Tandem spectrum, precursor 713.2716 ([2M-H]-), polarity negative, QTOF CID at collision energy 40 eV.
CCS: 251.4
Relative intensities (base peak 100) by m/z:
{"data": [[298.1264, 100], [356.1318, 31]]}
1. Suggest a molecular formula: C17H21F2NO5
2. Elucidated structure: CCOc1cc(C(=O)N2CCCC(F)(F)CC2)ccc1OCC(=O)O
